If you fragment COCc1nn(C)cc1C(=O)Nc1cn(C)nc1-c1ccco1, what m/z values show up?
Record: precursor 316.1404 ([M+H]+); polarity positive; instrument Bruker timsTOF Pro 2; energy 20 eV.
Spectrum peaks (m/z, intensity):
#peak_mz|Height %
316.1412|30
284.1147|100
266.1041|11
256.1198|42
255.1119|5
243.0885|5
239.0938|7
215.0933|70
202.0618|28
188.0824|5
153.0665|17
